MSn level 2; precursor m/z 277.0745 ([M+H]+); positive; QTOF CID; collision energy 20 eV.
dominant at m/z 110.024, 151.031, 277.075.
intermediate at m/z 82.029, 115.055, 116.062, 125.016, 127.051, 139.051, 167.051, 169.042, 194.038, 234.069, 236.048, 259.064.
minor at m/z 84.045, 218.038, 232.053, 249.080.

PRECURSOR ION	C14H14ClN2O2+
DIAGNOSTIC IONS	125.016 = chlorobenzyl
FORMULA	C14H13ClN2O2
RDBE	9
NAME	N-[2-(3-chlorophenyl)cyclopropyl]-3-methyl-1,2-oxazole-5-carboxamide
SMILES	Cc1cc(C(=O)NC2CC2c2cccc(Cl)c2)on1
